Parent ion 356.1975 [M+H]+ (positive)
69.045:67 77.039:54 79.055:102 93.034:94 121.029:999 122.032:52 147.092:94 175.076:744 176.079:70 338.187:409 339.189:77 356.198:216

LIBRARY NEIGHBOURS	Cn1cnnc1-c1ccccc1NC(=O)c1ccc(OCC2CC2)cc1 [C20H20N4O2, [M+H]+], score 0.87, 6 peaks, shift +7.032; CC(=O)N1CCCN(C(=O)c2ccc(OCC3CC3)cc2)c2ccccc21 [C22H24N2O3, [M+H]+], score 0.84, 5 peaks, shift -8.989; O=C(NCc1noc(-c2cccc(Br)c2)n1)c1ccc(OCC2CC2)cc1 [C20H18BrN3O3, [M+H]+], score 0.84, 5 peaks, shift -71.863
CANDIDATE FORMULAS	C17H26FN3O4 (-1.4 ppm), C20H25N3O3 (+1.8 ppm), C19H30ClNO3 (-3.4 ppm), C20H28ClF2N (+6.7 ppm); 45 CHNOPSFCl formulas within 10 ppm
FORMULA	C20H25N3O3
FRAGMENTS	338.187 C20H24N3O2+; 175.076 C11H11O2+; 147.092 C9H11N2+; 121.029 C7H5O2+; 93.034 C6H5O+; 79.055 C6H7+; 77.039 C6H5+; 69.045 C3H5N2+
DIAGNOSTIC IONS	77.039 = phenyl
SMILES	O=C(NC1CC(Cn2cccn2)CC1O)c1ccc(OC2CCC2)cc1
INSTRUMENT	Bruker timsTOF Pro 2
COLLISION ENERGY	20/40/60 eV combined
CCS	194.4
